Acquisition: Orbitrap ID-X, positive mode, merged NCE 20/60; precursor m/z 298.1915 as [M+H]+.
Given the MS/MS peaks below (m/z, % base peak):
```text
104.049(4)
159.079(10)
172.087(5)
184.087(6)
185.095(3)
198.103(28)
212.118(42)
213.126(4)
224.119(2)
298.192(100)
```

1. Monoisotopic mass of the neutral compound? 297.1841
2. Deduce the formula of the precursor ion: C18H24N3O+
3. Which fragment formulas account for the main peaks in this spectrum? 212.118 C13H14N3+; 198.103 C12H12N3+; 159.079 C9H9N3+
4. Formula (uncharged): C18H23N3O
5. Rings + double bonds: 9
6. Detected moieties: benzene ring
7. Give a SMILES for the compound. c1ccc(-c2nnc3n2CCCCC3C2CCOCC2)cc1
